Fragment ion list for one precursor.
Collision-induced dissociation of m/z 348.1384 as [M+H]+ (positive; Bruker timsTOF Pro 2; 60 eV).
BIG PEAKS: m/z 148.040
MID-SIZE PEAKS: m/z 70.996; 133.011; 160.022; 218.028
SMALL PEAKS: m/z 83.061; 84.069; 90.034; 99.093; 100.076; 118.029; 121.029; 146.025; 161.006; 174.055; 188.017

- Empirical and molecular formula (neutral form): C17H21N3O3S
- Identify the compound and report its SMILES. OCCN1CCN(Cc2csc(-c3ccc4c(c3)OCO4)n2)CC1
